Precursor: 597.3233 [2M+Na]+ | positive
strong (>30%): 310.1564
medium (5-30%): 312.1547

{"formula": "C13H25N3O2S", "instrument": "Bruker timsTOF Pro 2", "collision_energy": "20 eV", "ccs": "240.8"}
